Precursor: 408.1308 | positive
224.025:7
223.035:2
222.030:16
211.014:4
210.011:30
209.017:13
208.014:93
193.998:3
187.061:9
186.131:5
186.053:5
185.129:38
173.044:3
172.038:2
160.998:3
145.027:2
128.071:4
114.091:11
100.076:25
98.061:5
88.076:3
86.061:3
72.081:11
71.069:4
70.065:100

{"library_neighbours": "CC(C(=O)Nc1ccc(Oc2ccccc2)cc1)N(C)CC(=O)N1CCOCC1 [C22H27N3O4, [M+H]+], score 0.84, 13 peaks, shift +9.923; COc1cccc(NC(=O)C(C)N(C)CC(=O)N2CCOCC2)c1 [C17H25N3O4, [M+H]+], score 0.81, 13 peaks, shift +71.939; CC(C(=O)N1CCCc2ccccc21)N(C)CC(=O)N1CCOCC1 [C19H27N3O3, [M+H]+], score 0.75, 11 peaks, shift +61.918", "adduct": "[M+H]+", "neutral_mass": "407.1224", "candidate_formulas": "C12H18F5N5O5 (+1.8 ppm), C17H21ClF3N3O3 (+2.9 ppm), C15H18ClF4N7 (-3.2 ppm), C11H23ClFN5O8 (+3.9 ppm); 162 CHNOPSFCl formulas within 10 ppm", "formula": "C17H21ClF3N3O3", "fragments": "185.129 C9H17N2O2+, 114.091 C6H12NO+, 100.076 C5H10NO+, 72.081 C4H10N+, 70.065 C4H8N+", "diagnostic_ions": "100.076 = methylene-morpholinium", "smiles": "CC(C(=O)Nc1ccc(Cl)c(C(F)(F)F)c1)N(C)CC(=O)N1CCOCC1", "name": "N-[4-chloro-3-(trifluoromethyl)phenyl]-2-{methyl[2-(morpholin-4-yl)-2-oxoethyl]amino}propanamide", "instrument": "Bruker timsTOF Pro 2", "collision_energy": "60 eV", "ccs": "199.2"}
